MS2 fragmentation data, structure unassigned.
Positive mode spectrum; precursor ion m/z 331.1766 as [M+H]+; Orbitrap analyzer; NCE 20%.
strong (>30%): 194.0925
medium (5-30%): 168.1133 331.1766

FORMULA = C17H22N4O3
SMILES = CCOc1ccc(NC(=O)N2CCCC(c3nnc(C)o3)C2)cc1
